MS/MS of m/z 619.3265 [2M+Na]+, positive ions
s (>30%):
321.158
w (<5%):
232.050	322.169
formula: C18H22N2O2
fragments: 321.158 C18H22N2NaO2+
instrument: Bruker timsTOF Pro 2
collision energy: 20 eV
ccs: 246.1
